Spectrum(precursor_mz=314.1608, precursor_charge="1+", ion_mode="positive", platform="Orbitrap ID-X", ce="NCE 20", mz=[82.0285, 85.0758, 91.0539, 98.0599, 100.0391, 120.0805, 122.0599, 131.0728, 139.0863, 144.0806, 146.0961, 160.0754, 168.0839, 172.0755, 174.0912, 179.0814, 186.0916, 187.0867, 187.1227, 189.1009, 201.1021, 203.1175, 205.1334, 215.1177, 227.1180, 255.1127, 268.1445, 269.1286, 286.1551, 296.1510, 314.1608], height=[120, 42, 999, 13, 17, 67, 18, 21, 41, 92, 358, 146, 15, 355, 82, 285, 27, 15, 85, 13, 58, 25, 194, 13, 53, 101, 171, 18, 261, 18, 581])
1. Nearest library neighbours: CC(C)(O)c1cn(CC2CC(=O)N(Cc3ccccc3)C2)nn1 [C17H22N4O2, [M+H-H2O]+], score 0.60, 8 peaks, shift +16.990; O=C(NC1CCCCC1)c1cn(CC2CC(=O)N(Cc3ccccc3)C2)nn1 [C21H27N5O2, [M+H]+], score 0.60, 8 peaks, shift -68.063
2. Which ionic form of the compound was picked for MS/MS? [M+H]+
3. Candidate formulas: C16H27NOS2 (+0.4 ppm), C13H23ClF3N3 (+0.8 ppm), C16H19N5O2 (-1.1 ppm), C13H20FN5O3 (-4.8 ppm); 13 CHNOPSFCl formulas within 5 ppm
4. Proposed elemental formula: C16H19N5O2
5. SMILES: Cn1cc(C(=O)NCC2CC(=O)N(Cc3ccccc3)C2)nn1
